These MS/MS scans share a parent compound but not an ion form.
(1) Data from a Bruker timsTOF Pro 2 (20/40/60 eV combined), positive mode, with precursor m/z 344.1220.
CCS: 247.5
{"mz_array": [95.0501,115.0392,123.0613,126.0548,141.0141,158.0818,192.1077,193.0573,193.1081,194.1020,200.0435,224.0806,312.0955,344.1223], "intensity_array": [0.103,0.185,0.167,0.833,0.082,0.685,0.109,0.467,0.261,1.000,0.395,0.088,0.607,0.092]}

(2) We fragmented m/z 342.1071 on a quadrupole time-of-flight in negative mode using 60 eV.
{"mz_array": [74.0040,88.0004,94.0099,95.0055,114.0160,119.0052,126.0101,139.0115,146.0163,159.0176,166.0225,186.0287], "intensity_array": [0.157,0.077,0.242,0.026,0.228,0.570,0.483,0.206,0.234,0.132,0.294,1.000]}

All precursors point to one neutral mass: 343.1147 from 344.1220 as [M+H]+, 343.1144 from 342.1071 as [M-H]-.
Empirical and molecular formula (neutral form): C15H16F3N3O3. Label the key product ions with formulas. from the [M+H]+ precursor, 312.0955 C14H13F3N3O2+, 200.0435 C8H5F3N3+, 158.0818 C7H12NO3+, 126.0548 C6H8NO2+, 115.0392 C5H7O3+. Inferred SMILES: N#Cc1nc(NCC(C(=O)O)C2CCOCC2)ccc1C(F)(F)F.
